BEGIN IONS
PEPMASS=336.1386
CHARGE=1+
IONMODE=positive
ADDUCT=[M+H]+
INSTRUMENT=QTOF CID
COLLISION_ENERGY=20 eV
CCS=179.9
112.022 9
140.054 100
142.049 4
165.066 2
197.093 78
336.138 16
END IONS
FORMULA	C16H21N3O3S
PRECURSOR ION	C16H22N3O3S+
FRAGMENTS	197.093 C9H13N2O3+, 142.049 C6H8NO3+, 140.054 C7H10NS+, 112.022 C5H6NS+
NAME	methyl 4-(2-cyclobutyl-1,3-thiazol-5-yl)-1,3,6-trimethyl-2-oxo-1,2,3,4-tetrahydropyrimidine-5-carboxylate
SMILES	COC(=O)C1=C(C)N(C)C(=O)N(C)C1c1cnc(C2CCC2)s1
